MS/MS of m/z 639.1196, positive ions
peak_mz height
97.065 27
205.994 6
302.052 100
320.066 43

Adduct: [2M+H]+
Formula: C12H17NO5S2
Precursor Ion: C24H35N2O10S4+
Fragments: 302.052 C12H16NO4S2+; 205.994 C6H8NO3S2+; 97.065 C6H9O+
Groups: carboxylic acid; amide; sulfone; thiophene
Smiles: c1(C(=O)NCC(CCC)C(=O)O)ccc(S(C)(=O)=O)s1
Name: 2-{[(5-methanesulfonylthiophen-2-yl)formamido]methyl}pentanoic acid
Instrument: Bruker timsTOF Pro 2
Collision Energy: 40 eV
Ccs: 232.6
